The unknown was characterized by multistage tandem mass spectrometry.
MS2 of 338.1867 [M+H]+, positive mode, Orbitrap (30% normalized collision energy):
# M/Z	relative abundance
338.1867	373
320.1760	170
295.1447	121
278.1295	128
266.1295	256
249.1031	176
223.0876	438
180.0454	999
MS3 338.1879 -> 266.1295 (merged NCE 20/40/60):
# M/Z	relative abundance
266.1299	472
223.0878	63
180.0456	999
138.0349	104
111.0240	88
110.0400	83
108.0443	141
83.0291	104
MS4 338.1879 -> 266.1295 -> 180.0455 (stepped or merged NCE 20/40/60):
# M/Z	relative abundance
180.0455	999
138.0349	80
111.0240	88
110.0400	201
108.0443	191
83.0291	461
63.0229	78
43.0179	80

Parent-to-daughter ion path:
C17H25FN3O3+ -(C4H8O)-> C13H17FN3O2+ -(C4H10N2)-> C9H7FNO2+
What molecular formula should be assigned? C17H24FN3O3. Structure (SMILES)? CCC(CO)N1CCN(C(=O)c2cc(NC(C)=O)ccc2F)CC1. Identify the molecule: N-{4-fluoro-3-[4-(1-hydroxybutan-2-yl)piperazine-1-carbonyl]phenyl}acetamide.
